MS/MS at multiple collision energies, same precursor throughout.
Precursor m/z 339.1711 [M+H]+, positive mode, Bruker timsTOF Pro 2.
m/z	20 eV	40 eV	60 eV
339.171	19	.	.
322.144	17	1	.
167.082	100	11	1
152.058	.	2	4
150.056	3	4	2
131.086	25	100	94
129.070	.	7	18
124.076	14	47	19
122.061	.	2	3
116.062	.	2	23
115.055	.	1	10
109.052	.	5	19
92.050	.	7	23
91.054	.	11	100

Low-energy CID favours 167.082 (C8H11N2O2+), whereas high-energy CID favours 91.054 (C7H7+).
Question: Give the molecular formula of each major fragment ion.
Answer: 322.144 C20H20NO3+; 167.082 C8H11N2O2+; 131.086 C10H11+; 129.070 C10H9+; 124.076 C7H10NO+; 116.062 C9H8+; 115.055 C9H7+; 109.052 C6H7NO+
Question: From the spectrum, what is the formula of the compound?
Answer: C20H22N2O3
Question: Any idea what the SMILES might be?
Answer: c1cccc2c1CCCC2CC(=O)Nc1cc(C(N)=O)ccc1OC
